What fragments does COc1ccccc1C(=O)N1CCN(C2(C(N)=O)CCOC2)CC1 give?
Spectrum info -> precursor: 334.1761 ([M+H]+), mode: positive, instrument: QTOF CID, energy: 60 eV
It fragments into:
Large	77.040,135.045
Medium	79.055,92.026,105.034,120.021
Ion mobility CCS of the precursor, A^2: 177.9
